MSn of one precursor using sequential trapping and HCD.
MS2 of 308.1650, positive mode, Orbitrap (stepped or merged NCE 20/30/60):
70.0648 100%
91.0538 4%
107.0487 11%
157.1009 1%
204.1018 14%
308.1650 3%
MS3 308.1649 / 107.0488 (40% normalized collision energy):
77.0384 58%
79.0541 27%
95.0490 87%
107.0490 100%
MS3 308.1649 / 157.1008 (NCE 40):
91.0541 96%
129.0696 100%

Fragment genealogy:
C20H22NO2+, minus C13H15NO gives C7H7O+
C20H22NO2+, minus C8H9NO2 gives C12H13+
Which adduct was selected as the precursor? [M+H-H2O]+
Molecular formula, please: C20H23NO3
Give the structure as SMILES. O=C(Cc1ccc(O)cc1)N1CCCC1CC(O)c1ccccc1
